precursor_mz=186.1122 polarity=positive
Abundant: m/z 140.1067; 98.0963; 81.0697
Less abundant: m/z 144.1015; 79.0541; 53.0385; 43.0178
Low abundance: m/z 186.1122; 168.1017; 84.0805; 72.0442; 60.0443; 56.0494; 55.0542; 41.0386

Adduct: [M+H]+
Neutral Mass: 185.1052
Formula: C9H15NO3
Smiles: CC(=O)NC(C(=O)O)C1CCCC1
Instrument: Orbitrap ID-X, MSn scans merged into one pseudo-MS2
Collision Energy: merged NCE 15/20/40/60
